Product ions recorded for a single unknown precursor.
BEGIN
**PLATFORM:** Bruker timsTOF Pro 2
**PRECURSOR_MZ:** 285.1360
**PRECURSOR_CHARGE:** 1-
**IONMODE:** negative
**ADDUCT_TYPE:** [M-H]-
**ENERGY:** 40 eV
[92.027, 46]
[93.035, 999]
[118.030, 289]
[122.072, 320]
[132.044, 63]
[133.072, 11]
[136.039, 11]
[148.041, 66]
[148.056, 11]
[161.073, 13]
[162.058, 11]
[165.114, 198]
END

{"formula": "C15H18N4O2", "smiles": "Cc1cc(C)nc(NCCNC(=O)c2ccc(O)cc2)n1"}
